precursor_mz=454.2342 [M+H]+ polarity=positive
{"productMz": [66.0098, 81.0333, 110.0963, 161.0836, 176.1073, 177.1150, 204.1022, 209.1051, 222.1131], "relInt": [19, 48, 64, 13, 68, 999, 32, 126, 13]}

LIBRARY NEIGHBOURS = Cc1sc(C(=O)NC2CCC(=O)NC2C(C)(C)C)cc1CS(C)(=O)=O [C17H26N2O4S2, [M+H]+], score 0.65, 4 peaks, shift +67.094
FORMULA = C25H31N3O5
GROUPS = alcohol; methoxy; benzene ring; pyridine
SMILES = CCc1cc(-c2noc(-c3cc(OC)nc(C4CCCC4)c3)n2)cc(C)c1OCC(O)CO
NAME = Cenerimod
INSTRUMENT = Orbitrap ID-X
COLLISION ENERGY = NCE 60%
